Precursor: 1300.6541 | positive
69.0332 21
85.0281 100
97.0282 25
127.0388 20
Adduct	[M+NH4]+
Formula	C60H98O29
Smiles	CC1(C)CC2C3=CCC4C5(C)CCC(OC6OC(CO)C(O)C(OC7OC(CO)C(O)C(OC8OC(CO)C(O)C(OC9OC(COC%10OC(CO)C(O)C(O)C%10O)C(O)C(O)C9O)C8O)C7O)C6O)C(C)(C)C5CCC4(C)C3(C)CCC2(C(=O)O)CC1O
Instrument	Orbitrap ID-X
Collision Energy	NCE 60%
